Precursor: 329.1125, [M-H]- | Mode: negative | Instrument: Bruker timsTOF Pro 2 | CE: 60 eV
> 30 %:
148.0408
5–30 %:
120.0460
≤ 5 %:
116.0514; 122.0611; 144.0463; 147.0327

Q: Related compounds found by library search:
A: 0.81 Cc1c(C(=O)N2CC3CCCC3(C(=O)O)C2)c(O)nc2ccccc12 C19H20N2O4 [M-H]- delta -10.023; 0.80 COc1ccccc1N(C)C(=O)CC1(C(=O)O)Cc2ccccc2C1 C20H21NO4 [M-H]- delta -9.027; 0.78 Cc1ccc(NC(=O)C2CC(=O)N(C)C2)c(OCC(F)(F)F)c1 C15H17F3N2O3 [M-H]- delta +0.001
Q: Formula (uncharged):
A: C15H17F3N2O3
Q: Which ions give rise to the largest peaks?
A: 148.0408 C8H6NO2-, 120.0460 C7H6NO-
Q: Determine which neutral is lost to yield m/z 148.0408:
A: C7H10F3NO
Q: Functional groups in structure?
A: amide, lactam, benzene ring, trifluoromethyl
Q: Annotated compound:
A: (2R)-N-[2-methyl-3-(2,2,2-trifluoroethoxy)phenyl]-6-oxopiperidine-2-carboxamide
Q: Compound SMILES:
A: Cc1c(NC(=O)C2CCCC(=O)N2)cccc1OCC(F)(F)F
